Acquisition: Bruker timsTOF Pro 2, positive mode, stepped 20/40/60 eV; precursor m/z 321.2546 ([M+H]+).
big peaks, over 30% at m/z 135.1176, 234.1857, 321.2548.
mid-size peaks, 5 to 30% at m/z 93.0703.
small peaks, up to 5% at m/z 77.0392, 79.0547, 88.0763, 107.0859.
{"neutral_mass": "320.2464", "fragments": "234.1857 C15H24NO+; 135.1176 C10H15+; 107.0859 C8H11+; 93.0703 C7H9+", "neutral_losses": "C4H9NO (morpholine) to 234.1857", "formula": "C19H32N2O2", "groups": "amide, tertiary amine, morpholine", "smiles": "CC(C)(CNC(=O)C12CC3CC(CC(C3)C1)C2)N1CCOCC1"}
